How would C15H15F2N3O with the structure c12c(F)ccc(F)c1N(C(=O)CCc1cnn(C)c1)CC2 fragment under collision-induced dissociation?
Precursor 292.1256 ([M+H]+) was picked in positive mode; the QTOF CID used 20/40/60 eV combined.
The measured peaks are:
95.061:100 "C5H7N2+",109.076:3 "C6H9N2+",137.071:16 "C7H9N2O+",156.062:10 "C8H8F2N+",292.126:39 "C15H16F2N3O+"
Ion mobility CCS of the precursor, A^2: 170.1
